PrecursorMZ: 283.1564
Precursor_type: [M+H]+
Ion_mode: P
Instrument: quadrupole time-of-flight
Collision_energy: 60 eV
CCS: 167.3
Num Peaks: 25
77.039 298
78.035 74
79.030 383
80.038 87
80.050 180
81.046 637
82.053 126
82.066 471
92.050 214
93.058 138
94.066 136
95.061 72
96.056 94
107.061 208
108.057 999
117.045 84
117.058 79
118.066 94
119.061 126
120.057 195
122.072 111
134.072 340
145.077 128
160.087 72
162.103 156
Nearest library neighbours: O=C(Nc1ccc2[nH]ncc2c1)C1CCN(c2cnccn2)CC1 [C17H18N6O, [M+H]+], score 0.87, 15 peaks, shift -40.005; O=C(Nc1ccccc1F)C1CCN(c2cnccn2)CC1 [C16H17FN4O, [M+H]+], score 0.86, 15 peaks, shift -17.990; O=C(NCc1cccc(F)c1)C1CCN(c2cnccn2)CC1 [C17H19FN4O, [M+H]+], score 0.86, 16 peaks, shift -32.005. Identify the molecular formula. C16H18N4O. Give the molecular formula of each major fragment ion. 134.072 C7H8N3+, 108.057 C5H6N3+, 82.066 C5H8N+, 81.046 C4H5N2+, 79.030 C4H3N2+. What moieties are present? amide, benzene ring, piperidine. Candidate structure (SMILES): O=C(Nc1ccccc1)C1CCN(c2cnccn2)CC1.
